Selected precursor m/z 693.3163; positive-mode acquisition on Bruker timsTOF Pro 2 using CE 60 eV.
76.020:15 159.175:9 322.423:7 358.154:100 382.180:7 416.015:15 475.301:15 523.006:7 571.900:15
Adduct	[2M+Na]+
Neutral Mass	335.1634
Formula	C20H21N3O2
Precursor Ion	C40H42N6NaO4+
Groups	amide, phenol, aniline nitrogen, benzene ring, indole, piperazine
Smiles	Cn1cc(C(=O)N2CCN(c3ccccc3O)CC2)c2ccccc21
